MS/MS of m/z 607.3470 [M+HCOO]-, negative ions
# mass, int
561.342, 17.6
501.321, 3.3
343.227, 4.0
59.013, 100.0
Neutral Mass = 562.3506
Candidate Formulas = C32H50O8 (-3.2 ppm), C27H41F3N10 (+3.6 ppm), C29H50F3N2O3P (-4.1 ppm), C23H44F2N10O4 (-4.8 ppm); 93 CHNOPSFCl formulas within 5 ppm
Formula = C32H50O8
Class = Steroids and steroid derivatives / Cucurbitacins
Groups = ester; ketone; alcohol; steroid-type tetracycle
Name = Cucurbitacin IIa
Smiles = CC(=O)OC(C)(C)CCC(=O)C(C)(O)C1C(O)CC2(C)C3CC=C4C(CC(O)C(O)C4(C)C)C3(C)C(=O)CC12C
Main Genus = Hemsleya
Instrument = Orbitrap ID-X
Collision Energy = NCE 15/20/60 merged
